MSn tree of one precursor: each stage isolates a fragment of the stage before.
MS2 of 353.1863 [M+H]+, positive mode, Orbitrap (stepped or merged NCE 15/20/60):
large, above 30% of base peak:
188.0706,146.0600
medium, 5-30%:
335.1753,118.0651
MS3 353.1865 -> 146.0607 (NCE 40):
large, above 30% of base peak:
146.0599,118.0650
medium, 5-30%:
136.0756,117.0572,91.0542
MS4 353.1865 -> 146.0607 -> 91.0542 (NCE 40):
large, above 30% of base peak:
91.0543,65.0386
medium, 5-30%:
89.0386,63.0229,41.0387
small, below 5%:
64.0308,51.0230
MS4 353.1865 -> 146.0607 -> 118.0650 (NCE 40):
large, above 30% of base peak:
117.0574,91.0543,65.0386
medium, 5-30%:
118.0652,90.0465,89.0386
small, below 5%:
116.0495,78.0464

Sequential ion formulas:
C21H25N2O3+ -(C12H17NO2)-> C9H8NO+ -(C2HNO)-> C7H7+
C21H25N2O3+ -(C12H17NO2)-> C9H8NO+ -(CO)-> C8H8N+
1. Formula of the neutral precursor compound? C21H24N2O3
2. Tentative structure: CC(=O)N1CCc2cc(C(=O)NCC(O)c3cc(C)cc(C)c3)ccc21
